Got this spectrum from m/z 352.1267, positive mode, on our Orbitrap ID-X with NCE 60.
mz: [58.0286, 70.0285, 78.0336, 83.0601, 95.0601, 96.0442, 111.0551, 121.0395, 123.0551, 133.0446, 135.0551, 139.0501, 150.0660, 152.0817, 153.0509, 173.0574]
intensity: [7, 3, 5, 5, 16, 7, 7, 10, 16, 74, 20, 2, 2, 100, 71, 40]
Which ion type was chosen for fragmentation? [M+H]+
Which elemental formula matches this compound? C17H16F3N3O2
Please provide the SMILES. CNC(=O)c1ccc(NC(=O)C(C)c2ccc(C(F)(F)F)cc2)nc1
